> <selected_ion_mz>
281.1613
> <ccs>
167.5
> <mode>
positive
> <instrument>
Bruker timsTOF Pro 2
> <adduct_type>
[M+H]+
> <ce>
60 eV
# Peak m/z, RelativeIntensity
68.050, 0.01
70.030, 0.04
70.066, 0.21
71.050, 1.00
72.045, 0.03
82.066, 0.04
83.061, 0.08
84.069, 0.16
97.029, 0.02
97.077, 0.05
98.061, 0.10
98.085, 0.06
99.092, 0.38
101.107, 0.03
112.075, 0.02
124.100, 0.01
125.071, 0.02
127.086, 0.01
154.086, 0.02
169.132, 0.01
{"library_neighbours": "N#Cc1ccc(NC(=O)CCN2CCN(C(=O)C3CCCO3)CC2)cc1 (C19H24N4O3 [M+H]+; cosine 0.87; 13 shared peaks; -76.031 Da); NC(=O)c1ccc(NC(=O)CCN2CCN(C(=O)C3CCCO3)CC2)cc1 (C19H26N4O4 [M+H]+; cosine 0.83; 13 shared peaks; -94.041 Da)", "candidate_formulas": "C13H20N4O3 (+1.7 ppm), C13H28O2S2 (+3.4 ppm), C11H25N2O4P (-4.2 ppm), C12H24O7 (+6.5 ppm), C13H20F4N2 (-8.0 ppm); 11 CHNOPSFCl formulas within 10 ppm", "formula": "C13H20N4O3", "groups": "amide; tertiary amine; piperazine", "name": "1-[(3-methyl-1,2,4-oxadiazol-5-yl)methyl]-4-(oxolane-2-carbonyl)piperazine", "smiles": "Cc1noc(CN2CCN(C(=O)C3CCCO3)CC2)n1"}
